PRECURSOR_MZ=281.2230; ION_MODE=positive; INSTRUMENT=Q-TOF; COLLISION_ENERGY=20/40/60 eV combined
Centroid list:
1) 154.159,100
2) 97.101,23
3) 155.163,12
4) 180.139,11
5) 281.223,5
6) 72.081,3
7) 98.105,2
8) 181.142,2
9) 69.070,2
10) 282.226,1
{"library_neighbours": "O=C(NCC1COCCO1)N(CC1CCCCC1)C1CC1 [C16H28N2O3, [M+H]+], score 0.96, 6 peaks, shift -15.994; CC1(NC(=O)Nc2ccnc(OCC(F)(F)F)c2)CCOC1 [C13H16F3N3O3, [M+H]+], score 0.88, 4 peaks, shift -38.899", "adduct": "[M+H]+", "neutral_mass": "280.2151", "candidate_formulas": "C9H28N8S (-0.1 ppm), C13H29FN2O3 (-1.8 ppm), C16H28N2O2 (+2.3 ppm), C11H29ClN6 (+5.4 ppm), C9H25FN8O (+7.8 ppm)", "formula": "C16H28N2O2", "fragments": "180.139 C11H18NO+, 154.159 C10H20N+, 97.101 C7H13+", "smiles": "C(=O)(NC1CCOCC1)N(CC1CCCCC1)C1CC1", "name": "1-(cyclohexylmethyl)-1-cyclopropyl-3-(oxan-4-yl)urea"}
